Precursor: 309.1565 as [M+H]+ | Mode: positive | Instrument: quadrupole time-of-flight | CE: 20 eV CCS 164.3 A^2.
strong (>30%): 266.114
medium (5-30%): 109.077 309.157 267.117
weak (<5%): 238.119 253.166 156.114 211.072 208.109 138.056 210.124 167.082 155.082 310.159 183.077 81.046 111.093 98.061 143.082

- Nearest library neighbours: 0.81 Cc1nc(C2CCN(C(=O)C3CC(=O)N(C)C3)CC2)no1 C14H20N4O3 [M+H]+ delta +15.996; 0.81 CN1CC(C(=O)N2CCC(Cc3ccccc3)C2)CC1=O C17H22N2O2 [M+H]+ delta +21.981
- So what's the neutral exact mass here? 308.1485
- Which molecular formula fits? C14H20N4O4
- Determine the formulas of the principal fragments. 266.114 C12H16N3O4+; 238.119 C11H16N3O3+; 109.077 C6H9N2+
- Connectivity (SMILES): CCc1noc(COC2CN(C(=O)C3CC(=O)N(C)C3)C2)n1
- Identity: 4-{3-[(3-ethyl-1,2,4-oxadiazol-5-yl)methoxy]azetidine-1-carbonyl}-1-methylpyrrolidin-2-one
